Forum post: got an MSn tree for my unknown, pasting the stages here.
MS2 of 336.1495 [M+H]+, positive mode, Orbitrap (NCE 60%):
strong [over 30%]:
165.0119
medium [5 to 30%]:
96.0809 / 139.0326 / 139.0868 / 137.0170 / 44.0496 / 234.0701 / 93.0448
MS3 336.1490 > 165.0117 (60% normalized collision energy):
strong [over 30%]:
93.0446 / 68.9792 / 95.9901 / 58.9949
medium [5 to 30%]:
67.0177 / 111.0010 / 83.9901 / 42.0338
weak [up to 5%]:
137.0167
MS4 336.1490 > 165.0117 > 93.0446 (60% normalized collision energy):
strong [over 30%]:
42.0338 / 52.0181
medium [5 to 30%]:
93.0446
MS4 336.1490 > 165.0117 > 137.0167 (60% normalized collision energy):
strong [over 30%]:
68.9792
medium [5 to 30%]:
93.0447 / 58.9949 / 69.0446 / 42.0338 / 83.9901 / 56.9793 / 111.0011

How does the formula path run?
C15H22N5O2S+ -(C8H17N3O)-> C7H5N2OS+ -(C2OS)-> C5H5N2+
C15H22N5O2S+ -(C8H17N3O)-> C7H5N2OS+ -(CO)-> C6H5N2S+
Question: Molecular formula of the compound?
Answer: C15H21N5O2S
Question: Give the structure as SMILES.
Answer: CNC(=O)CN1CCC(NC(=O)c2sc3nccn3c2C)CC1
